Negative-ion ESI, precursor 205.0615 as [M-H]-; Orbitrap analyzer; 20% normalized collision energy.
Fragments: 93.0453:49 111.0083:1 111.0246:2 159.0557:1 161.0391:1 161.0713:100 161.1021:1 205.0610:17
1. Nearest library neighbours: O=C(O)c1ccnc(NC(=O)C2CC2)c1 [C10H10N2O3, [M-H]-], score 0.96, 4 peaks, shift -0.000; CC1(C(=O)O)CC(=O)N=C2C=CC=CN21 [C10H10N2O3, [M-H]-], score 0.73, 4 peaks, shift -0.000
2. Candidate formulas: C10H10N2O3 (-1.8 ppm), C5H11ClN6O (+2.4 ppm), C5H10F4N2O2 (+4.5 ppm); 4 CHNOPSFCl formulas within 5 ppm
3. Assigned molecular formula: C10H10N2O3
4. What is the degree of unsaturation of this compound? 7
5. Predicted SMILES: O=C(O)C1CC1C(=O)Nc1ccncc1
